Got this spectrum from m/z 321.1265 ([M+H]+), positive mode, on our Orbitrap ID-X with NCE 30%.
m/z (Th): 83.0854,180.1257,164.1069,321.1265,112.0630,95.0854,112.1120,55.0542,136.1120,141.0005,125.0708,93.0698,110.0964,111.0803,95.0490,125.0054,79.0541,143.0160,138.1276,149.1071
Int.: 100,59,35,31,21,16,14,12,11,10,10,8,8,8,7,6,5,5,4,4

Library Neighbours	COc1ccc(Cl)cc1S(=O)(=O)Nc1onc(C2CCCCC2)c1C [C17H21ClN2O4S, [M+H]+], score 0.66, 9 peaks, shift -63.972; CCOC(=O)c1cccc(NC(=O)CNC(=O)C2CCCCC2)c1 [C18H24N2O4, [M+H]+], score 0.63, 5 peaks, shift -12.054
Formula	C16H20N2O3S
Smiles	C1CCCCC1c1noc(NS(=O)(=O)c2ccccc2)c1C
